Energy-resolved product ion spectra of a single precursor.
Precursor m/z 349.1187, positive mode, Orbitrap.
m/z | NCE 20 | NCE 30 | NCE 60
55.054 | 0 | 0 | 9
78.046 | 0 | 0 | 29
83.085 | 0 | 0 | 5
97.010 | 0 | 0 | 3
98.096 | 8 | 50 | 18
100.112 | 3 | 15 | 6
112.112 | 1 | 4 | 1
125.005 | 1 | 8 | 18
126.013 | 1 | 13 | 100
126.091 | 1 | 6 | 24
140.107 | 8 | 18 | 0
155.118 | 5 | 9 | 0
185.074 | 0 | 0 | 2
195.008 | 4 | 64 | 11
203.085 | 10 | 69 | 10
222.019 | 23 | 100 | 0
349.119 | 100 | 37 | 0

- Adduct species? [M+H]+
- Which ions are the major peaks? 222.019 C8H7F3NOS+, 203.085 C8H15N2O2S+, 140.107 C8H14NO+, 126.091 C7H12NO+, 125.005 C6H5OS+, 100.112 C6H14N+, 98.096 C6H12N+, 78.046 C6H6+
- What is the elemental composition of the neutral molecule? C15H19F3N2O2S
- Any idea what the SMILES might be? O=C(CN=S(=O)(c1ccccc1)C(F)(F)F)N1CCCCCC1
